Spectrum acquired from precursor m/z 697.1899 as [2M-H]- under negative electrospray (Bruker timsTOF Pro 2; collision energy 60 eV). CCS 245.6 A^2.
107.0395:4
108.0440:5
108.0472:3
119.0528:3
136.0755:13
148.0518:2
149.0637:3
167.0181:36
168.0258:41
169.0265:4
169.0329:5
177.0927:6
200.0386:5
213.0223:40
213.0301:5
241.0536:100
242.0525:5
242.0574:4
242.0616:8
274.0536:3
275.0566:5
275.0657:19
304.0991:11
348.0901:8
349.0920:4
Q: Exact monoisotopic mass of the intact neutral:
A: 349.0984
Q: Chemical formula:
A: C17H19NO5S
Q: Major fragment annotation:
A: 348.0901 C17H18NO5S-, 213.0223 C9H9O4S-, 168.0258 C8H8O2S-, 167.0181 C8H7O2S-, 136.0755 C8H10NO-
Q: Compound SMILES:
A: C(Cc1ccc(S(=O)(=O)Nc2ccccc2OCC)cc1)C(=O)O
